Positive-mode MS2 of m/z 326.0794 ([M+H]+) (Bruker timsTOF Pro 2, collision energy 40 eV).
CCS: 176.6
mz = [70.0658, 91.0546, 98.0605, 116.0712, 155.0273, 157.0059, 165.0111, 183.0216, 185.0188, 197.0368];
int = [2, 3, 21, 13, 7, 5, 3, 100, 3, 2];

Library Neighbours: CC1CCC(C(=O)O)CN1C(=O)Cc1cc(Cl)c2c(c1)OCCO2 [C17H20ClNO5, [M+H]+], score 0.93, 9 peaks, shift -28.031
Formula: C15H16ClNO5
Smiles: C1CC(C(=O)O)CN1C(=O)Cc1cc(Cl)c2c(c1)OCCO2
Name: 1-[2-(8-chloro-2,3-dihydro-1,4-benzodioxin-6-yl)acetyl]pyrrolidine-3-carboxylic acid
